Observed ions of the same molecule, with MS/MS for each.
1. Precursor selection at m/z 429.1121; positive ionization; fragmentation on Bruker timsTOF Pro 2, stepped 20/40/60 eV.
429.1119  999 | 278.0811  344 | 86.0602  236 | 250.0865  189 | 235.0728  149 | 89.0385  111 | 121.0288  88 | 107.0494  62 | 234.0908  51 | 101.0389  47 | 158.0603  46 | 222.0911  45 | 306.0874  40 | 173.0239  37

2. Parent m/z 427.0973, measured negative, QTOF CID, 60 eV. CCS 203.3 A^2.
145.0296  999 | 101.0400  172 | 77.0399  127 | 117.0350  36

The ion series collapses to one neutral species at 428.1048 from 429.1121 as [M+H]+, 428.1046 from 427.0973 as [M-H]-.
Question: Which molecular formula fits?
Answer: C21H20N2O6S
Question: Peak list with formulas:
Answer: from the [M+H]+ precursor, 278.0811 C17H12NO3+; 250.0865 C16H12NO2+; 234.0908 C16H12NO+; 89.0385 C7H5+; 86.0602 C4H8NO+
Question: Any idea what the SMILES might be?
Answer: Cc1ccc(NC(=O)c2cc(=O)c3ccccc3o2)cc1S(=O)(=O)N1CCOCC1
